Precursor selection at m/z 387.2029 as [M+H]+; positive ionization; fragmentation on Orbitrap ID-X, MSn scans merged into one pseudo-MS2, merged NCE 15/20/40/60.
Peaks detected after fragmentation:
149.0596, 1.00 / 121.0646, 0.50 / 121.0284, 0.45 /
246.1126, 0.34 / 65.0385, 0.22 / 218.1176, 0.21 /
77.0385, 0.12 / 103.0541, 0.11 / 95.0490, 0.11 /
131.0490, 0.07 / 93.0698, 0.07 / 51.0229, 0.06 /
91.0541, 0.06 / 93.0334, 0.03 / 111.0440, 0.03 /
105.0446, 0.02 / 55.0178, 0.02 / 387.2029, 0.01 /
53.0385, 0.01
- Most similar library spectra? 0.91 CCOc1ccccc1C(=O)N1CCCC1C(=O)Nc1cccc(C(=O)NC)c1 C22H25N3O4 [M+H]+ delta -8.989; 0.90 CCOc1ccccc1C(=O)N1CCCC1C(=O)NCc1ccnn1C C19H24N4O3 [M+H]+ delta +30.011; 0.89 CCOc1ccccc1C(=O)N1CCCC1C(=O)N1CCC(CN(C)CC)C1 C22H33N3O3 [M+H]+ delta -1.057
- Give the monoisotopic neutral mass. 386.1954
- Which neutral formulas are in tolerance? C19H34Cl2F2O (+0.4 ppm), C20H26N4O4 (+0.6 ppm), C14H32Cl2N6O2 (-2.0 ppm), C21H22N8 (-2.9 ppm), C13H23FN10O3 (+4.6 ppm); 39 CHNOPSFCl formulas within 5 ppm
- Which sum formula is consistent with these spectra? C20H26N4O4
- Major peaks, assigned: 246.1126 C14H16NO3+; 149.0596 C9H9O2+; 121.0646 C8H9O+; 121.0284 C7H5O2+; 65.0385 C5H5+
- Mass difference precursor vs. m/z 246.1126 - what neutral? C6H11N3O
- Are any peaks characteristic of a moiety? 77.0385 = phenyl
- Structure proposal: c1(C(=O)N2CCCC2C(=O)Nc2cnn(CCOC)c2)ccccc1OCC
